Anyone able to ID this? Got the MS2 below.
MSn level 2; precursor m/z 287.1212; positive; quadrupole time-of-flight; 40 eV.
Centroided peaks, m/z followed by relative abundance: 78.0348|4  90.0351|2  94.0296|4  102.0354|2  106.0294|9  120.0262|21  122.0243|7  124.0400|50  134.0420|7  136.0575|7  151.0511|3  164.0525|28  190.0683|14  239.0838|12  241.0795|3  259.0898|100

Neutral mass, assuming [M+H]+: 287.1212 - 1.0073 = 286.1139 Da.
32 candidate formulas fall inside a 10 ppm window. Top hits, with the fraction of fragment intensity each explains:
C10H17F3N2O4 -0.4 ppm, 100%
C13H16F2N2O3 +3.6 ppm, 100%
C13H19FN2O2S -4.2 ppm, 100%
C16H15FN2O2 +7.6 ppm, 100%
C8H19FN4O4S +9.9 ppm, 100%
No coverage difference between C13H16F2N2O3 and C10H17F3N2O4 was observed; formula = C13H16F2N2O3 (+3.6 ppm, RDBE 6).
Peak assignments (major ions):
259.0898 C11H13F2N2O3+, loss of ethylene (C2H4)
241.0795 C11H11F2N2O2+, loss of ethanol (C2H6O)
239.0838 C11H12FN2O3+, loss of C2H5F
164.0525 C6H8F2NO2+, loss of C7H9NO
136.0575 C5H8F2NO+, loss of C8H9NO2
134.0420 C5H6F2NO+, loss of C8H11NO2
120.0262 C4H4F2NO+, loss of C9H13NO2
These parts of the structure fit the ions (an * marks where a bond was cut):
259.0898 *Oc1ccc(C(=O)N2CCOCC(F)(F)C2)cn1
241.0795 *c1ccc(C(=O)N2CCOCC(F)(F)C2)cn1
164.0525 *C(=O)N1CCOCC(F)(F)C1
136.0575 *N1CCOCC(F)(F)C1
The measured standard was 4-(6-ethoxypyridine-3-carbonyl)-6,6-difluoro-1,4-oxazepane (C13H16F2N2O3), SMILES CCOc1ccc(C(=O)N2CCOCC(F)(F)C2)cn1.
